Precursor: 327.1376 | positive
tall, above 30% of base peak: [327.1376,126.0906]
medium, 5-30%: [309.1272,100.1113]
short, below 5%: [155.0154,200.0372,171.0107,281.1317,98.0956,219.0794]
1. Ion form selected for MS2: [M+H]+
2. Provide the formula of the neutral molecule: C15H22N2O4S
3. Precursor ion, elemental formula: C15H23N2O4S+
4. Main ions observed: 309.1272 C15H21N2O3S+; 200.0372 C8H10NO3S+; 155.0154 C7H7O2S+; 126.0906 C7H12NO+; 100.1113 C6H14N+
5. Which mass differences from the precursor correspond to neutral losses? H2O (water) to 309.1272
6. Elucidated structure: COc1cccc(S(=O)(=O)NCC(=O)N2CCCCCC2)c1
7. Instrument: Orbitrap ID-X
8. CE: NCE 20
